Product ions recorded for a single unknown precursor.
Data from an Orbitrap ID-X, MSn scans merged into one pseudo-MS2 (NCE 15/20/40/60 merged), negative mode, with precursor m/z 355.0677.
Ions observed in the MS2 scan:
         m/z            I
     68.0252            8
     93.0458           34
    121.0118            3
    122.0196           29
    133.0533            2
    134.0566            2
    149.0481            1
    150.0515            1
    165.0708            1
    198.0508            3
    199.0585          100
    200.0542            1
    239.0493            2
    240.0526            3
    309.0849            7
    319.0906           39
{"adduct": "[M+Cl]-", "formula": "C19H16N2OS", "groups": "amide; thioether; benzene ring; pyridine", "smiles": "O=C(Nc1ccncc1)C(Sc1ccccc1)c1ccccc1"}
